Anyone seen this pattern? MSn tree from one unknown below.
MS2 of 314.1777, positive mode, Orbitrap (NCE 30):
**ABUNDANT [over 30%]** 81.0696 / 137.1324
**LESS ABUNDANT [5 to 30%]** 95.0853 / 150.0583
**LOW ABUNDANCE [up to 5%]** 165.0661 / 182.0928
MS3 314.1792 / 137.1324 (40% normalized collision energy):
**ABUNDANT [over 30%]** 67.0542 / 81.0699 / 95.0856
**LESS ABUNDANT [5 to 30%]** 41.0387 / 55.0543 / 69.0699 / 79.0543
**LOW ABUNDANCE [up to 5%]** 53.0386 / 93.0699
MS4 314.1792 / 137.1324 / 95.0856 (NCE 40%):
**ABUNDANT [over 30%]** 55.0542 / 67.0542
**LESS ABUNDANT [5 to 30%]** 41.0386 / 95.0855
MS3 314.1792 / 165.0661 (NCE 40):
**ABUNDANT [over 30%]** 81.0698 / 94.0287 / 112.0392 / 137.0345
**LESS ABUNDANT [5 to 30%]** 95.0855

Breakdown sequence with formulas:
C16H28NO3S+, minus C6H11NO3S gives C10H17+, minus C3H6 gives C7H11+
1. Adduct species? [M+H]+
2. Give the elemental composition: C16H27NO3S
3. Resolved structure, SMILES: O=S1(=O)CCC(NC(=O)C2CCC3CCCCC3C2)CC1
